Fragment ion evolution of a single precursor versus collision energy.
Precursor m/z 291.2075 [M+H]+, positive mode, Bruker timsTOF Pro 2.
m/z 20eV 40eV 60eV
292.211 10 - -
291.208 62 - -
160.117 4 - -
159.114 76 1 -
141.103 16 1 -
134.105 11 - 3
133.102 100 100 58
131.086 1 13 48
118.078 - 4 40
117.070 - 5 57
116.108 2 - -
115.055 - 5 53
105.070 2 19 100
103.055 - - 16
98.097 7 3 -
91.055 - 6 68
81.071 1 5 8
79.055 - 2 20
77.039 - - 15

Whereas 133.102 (C10H13+) is the most intense fragment under gentle conditions, 105.070 (C8H9+) prevails under harsh ones.
Q: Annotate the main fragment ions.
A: 159.114 C7H15N2O2+; 141.103 C7H13N2O+; 133.102 C10H13+; 131.086 C10H11+; 118.078 C9H10+; 117.070 C9H9+; 115.055 C9H7+; 105.070 C8H9+
Q: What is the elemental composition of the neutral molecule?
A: C17H26N2O2
Q: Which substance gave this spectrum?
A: 1-[1-(3,5-dimethylphenyl)ethyl]-3-(4-hydroxycyclohexyl)urea
Q: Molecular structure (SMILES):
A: Cc1cc(C)cc(C(C)NC(=O)NC2CCC(O)CC2)c1
